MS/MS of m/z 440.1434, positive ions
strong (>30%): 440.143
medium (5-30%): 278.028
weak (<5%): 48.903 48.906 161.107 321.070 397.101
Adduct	[M+H]+
Neutral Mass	439.1366
Candidate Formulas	C23H22FN3O3S (-1.1 ppm), C12H27F2N5O6S2 (-2.2 ppm), C17H28Cl2FN5OS (-3.3 ppm), C14H21F3N7O4P (+3.8 ppm); 116 CHNOPSFCl formulas within 5 ppm
Formula	C23H22FN3O3S
Fragments	278.028 C13H9FNO3S+
Rdbe	14
Smiles	O=C(c1cccc(NS(=O)(=O)c2cccc(F)c2)c1)N1CCN(c2ccccc2)CC1
Instrument	Orbitrap ID-X
Collision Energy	15% (normalized)
